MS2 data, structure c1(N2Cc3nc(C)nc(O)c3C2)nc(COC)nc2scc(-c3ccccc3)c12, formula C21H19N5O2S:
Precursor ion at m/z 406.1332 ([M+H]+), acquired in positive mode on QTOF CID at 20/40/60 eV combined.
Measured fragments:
[
- [406.134,999]
- [150.067,612]
- [107.061,433]
- [225.048,351]
- [140.050,182]
- [374.107,152]
- [185.029,107]
- [184.022,84]
- [333.080,76]
- [306.072,64]
- [359.083,48]
- [133.040,43]
]
